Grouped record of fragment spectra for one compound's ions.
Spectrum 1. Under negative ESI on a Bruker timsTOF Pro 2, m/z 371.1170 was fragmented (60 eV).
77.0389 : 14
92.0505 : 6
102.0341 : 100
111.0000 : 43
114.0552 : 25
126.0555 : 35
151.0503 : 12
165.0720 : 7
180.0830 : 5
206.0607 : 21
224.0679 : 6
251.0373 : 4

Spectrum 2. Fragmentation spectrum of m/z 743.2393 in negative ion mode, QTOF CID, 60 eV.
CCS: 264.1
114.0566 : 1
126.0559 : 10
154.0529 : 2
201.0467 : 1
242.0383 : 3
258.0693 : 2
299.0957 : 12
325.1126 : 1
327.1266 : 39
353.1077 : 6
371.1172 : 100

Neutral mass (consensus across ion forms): 372.1243 from 371.1170 as [M-H]-, 372.1233 from 743.2393 as [2M-H]-
FORMULA	C20H21ClN2O3
FRAGMENTS	from the [2M-H]- precursor, 371.1172 C20H20ClN2O3-; 327.1266 C19H20ClN2O-; 299.0957 C17H16ClN2O-; 242.0383 C14H9ClNO-; 126.0559 C6H8NO2-
SMILES	C1CCN(CC(=O)NC(c2ccccc2)c2cccc(Cl)c2)C1C(=O)O
